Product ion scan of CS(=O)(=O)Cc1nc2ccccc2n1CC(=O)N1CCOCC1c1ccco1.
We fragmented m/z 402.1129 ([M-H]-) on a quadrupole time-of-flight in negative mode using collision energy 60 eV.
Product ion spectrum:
ProductMz | Int. %
---: | ---:
169.0407 | 100
170.0481 | 69
145.0770 | 30
143.0609 | 29
130.0537 | 23
171.0559 | 23
141.0455 | 21
131.0610 | 15
Ion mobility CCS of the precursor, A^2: 188.5
